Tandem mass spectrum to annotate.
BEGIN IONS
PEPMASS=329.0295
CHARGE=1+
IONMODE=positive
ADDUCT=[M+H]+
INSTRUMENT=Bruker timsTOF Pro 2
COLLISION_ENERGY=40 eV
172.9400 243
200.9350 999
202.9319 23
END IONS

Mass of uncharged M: 328.0223
What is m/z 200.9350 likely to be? C7H3BrFO+
What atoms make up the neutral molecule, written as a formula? C13H14BrFN2O2
2D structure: CC1CN(C(=O)c2ccc(F)c(Br)c2)CC1C(N)=O
Identify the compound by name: (3S,4S)-1-(3-bromo-4-fluorobenzoyl)-4-methylpyrrolidine-3-carboxamide
